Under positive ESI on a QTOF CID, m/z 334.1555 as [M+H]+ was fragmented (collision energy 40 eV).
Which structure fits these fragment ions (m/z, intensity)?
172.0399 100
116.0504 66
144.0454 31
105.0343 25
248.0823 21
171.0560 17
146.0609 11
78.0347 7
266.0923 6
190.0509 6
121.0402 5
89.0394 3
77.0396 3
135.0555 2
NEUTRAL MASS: 333.1477
PRECURSOR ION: C20H20N3O2+
FRAGMENTS: 266.0923 C15H12N3O2+, 248.0823 C15H10N3O+, 172.0399 C10H6NO2+, 171.0560 C10H7N2O+, 146.0609 C9H8NO+, 144.0454 C9H6NO+, 116.0504 C8H6N+, 78.0347 C5H4N+
DIAGNOSTIC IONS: 77.0396 = phenyl
FORMULA: C20H19N3O2
RDBE: 13
GROUPS: amide; benzene ring; pyridine
SMILES: O=C(c1coc(-c2ccccc2)n1)N(c1ccccn1)C1CCCC1
NAME: N-cyclopentyl-2-phenyl-N-(pyridin-2-yl)-1,3-oxazole-4-carboxamide
